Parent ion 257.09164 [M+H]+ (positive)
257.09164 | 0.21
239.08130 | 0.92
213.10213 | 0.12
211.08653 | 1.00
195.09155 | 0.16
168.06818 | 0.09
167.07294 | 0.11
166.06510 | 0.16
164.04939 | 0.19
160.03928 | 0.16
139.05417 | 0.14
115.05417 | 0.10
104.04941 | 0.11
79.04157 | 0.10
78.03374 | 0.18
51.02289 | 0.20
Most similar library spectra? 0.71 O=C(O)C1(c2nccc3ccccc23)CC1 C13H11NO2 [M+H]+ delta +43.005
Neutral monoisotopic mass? 256.0848
Predicted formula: C14H12N2O3
Structure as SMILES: c1cc(C)c(NC(=O)c2ccncc2)c(C(=O)O)c1
Instrument: Orbitrap ID-X, MSn scans merged into one pseudo-MS2
CE: merged NCE 20/30/40/60
